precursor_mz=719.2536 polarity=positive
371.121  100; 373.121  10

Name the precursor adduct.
[2M+Na]+
Monoisotopic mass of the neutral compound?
348.1319
Proposed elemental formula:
C15H22F2N2O3S
Which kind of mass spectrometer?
Bruker timsTOF Pro 2
CE:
stepped 20/40/60 eV
Collision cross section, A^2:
252.7
